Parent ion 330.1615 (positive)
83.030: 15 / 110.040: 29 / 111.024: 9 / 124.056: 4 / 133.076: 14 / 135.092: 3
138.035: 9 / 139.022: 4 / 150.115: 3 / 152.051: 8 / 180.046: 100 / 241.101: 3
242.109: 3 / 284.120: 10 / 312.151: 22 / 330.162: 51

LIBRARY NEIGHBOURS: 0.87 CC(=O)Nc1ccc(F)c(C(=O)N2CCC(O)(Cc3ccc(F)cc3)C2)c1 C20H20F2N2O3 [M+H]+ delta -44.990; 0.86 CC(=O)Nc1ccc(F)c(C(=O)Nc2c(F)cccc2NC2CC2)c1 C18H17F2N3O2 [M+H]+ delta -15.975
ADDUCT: [M+H]+
NEUTRAL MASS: 329.1540
FORMULA: C18H20FN3O2
PRECURSOR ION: C18H21FN3O2+
FRAGMENTS: 312.151 C18H19FN3O+; 180.046 C9H7FNO2+; 110.040 C6H5FN+
SMILES: CCNc1cc(C)ccc1NC(=O)c1cc(NC(C)=O)ccc1F
NAME: 5-acetamido-N-[2-(ethylamino)-4-methylphenyl]-2-fluorobenzamide
INSTRUMENT: Bruker timsTOF Pro 2
COLLISION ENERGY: 20/40/60 eV combined
CCS: 181.8
